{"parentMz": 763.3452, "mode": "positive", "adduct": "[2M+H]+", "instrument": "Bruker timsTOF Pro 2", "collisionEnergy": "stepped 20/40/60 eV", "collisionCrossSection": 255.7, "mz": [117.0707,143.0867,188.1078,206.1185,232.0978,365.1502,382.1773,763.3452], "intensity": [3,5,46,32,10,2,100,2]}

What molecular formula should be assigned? C21H23N3O4
Which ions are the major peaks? 382.1773 C21H24N3O4+, 206.1185 C12H16NO2+, 188.1078 C12H14NO+
Candidate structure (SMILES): NC(=O)c1ccc(CNC(=O)N2CCC(c3ccccc3C(=O)O)CC2)cc1
State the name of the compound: 2-(1-{[(4-carbamoylphenyl)methyl]carbamoyl}piperidin-4-yl)benzoic acid
